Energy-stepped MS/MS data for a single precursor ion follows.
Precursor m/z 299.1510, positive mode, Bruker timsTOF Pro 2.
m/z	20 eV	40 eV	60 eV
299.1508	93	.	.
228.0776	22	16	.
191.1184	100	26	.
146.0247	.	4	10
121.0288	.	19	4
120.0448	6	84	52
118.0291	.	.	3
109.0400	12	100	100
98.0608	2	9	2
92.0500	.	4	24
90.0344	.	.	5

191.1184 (C11H15N2O+) dominates at low energy and 109.0400 (C5H5N2O+) at high energy.
Ion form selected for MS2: [M+H]+. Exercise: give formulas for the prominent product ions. 228.0776 C12H10N3O2+, 191.1184 C11H15N2O+, 120.0448 C7H6NO+, 109.0400 C5H5N2O+, 92.0500 C6H6N+. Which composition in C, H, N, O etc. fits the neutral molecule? C16H18N4O2. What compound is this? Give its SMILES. Cc1cc(C(=O)Nc2ccc(C(=O)N3CCCC3)cc2)[nH]n1. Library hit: 3-methyl-N-[4-(pyrrolidine-1-carbonyl)phenyl]-1H-pyrazole-5-carboxamide.
